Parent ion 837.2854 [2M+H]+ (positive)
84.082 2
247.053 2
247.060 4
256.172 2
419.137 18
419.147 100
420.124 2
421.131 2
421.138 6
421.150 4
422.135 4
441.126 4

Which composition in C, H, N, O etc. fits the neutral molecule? C21H26N2O3S2
What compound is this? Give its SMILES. O=C(Cc1ccc2c(c1)CCCC2)N1CCC(NS(=O)(=O)c2cccs2)CC1
MS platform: Bruker timsTOF Pro 2
Which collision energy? 40 eV
Collision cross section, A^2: 281.9
